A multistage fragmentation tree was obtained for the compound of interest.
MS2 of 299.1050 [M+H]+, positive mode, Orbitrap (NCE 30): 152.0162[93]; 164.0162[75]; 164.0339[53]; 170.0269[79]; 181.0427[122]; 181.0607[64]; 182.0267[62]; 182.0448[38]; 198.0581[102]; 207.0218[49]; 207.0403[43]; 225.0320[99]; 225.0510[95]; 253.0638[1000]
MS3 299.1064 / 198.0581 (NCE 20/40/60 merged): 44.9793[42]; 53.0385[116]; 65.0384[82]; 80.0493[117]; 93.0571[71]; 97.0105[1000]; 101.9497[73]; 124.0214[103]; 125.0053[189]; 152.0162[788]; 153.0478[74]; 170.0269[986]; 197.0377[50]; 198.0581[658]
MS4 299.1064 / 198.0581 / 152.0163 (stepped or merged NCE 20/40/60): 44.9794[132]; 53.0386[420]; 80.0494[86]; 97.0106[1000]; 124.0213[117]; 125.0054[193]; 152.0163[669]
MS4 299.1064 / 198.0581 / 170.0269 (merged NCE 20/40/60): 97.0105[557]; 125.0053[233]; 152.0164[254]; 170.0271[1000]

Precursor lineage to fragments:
C13H19N2O4S+, minus C4H7NO2 gives C9H12NO2S+, minus C2H6O gives C7H6NOS+
C13H19N2O4S+, minus C4H7NO2 gives C9H12NO2S+, minus C2H4 gives C7H8NO2S+
{"formula": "C13H18N2O4S", "class": "Thiophenes", "smiles": "CCOC(=O)c1c(N)sc2c1CCN(C(=O)OCC)C2"}
